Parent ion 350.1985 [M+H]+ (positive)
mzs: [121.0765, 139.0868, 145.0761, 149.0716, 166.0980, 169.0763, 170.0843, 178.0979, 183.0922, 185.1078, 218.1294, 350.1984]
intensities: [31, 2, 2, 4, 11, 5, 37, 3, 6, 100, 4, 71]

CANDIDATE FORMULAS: C17H32FNOS2 (+0.8 ppm), C9H26ClF2N9O (-1.3 ppm), C20H23N5O (+2.8 ppm), C15H29FN3O3P (-5.2 ppm), C17H33ClNO2P (-7.2 ppm); 27 CHNOPSFCl formulas within 10 ppm
FORMULA: C20H23N5O
SMILES: Cc1ccc2[nH]c(C3CCCN3C(=O)c3cc(N(C)C)ccn3)nc2c1
INSTRUMENT: Bruker timsTOF Pro 2
COLLISION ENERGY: 20/40/60 eV combined
CCS: 189.9
